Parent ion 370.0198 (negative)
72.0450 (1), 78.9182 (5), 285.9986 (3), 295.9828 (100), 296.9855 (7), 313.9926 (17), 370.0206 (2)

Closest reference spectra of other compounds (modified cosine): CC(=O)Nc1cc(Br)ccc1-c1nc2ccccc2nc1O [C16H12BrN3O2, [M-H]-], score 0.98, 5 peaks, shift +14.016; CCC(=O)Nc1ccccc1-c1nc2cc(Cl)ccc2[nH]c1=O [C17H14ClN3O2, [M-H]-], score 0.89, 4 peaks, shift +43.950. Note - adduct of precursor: [M-H]-. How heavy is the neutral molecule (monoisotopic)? 371.0269. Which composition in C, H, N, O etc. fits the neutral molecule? C17H14BrN3O2. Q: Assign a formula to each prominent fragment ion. 313.9926 C14H9BrN3O-; 295.9828 C14H7BrN3-; 78.9182 Br-. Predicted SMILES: CCC(=O)Nc1cc(Br)ccc1-c1nc2ccccc2nc1O. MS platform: Bruker timsTOF Pro 2. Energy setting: 40 eV. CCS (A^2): 178.1.
